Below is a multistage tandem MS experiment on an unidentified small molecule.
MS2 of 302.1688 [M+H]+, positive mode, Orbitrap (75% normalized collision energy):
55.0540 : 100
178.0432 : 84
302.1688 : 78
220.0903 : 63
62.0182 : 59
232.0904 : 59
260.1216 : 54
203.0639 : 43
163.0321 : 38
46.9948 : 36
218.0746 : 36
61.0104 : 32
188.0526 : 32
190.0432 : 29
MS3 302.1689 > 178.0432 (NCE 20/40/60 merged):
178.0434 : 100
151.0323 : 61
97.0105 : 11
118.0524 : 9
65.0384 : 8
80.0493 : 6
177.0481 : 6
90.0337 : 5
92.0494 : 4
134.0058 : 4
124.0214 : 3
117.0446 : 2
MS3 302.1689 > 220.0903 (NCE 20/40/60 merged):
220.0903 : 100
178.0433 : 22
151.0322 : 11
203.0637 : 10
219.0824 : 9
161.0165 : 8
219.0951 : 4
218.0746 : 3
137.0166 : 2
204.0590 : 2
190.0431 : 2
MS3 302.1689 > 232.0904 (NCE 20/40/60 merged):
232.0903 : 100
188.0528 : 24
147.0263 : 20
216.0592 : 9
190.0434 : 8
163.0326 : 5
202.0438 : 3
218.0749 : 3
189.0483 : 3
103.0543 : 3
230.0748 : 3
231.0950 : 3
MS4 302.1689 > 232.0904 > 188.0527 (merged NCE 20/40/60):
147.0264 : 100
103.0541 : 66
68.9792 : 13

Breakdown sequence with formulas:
C17H24N3S+ -(C9H16)-> C8H8N3S+
C17H24N3S+ -(C6H10)-> C11H14N3S+
C17H24N3S+ -(C5H10)-> C12H14N3S+ -(CH4N2)-> C11H10NS+
FORMULA	C17H23N3S
SMILES	CC1CCc2c(sc3ncnc(N4CCCCCC4)c23)C1
NAME	4-(1-azepanyl)-7-methyl-5,6,7,8-tetrahydro[1]benzothieno[2,3-d]pyrimidine
